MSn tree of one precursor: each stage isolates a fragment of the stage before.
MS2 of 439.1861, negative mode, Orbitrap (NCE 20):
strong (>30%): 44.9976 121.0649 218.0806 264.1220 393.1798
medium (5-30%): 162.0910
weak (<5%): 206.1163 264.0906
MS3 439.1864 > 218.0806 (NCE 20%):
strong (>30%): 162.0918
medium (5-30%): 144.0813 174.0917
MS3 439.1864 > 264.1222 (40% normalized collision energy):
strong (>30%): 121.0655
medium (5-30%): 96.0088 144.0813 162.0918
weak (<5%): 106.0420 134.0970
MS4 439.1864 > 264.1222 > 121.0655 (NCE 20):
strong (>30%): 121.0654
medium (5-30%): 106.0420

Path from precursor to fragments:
C24H27N2O6- -(C12H15NO3)-> C12H12NO3-
C24H27N2O6- -(C10H9NO2)-> C14H18NO4- -(C6H9NO3)-> C8H9O-
Which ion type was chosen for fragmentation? [M+HCOO]-. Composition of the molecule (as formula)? C23H26N2O4. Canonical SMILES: CCOC(=O)C(Cc1c[nH]c2ccccc12)NC(=O)COc1ccc(CC)cc1.
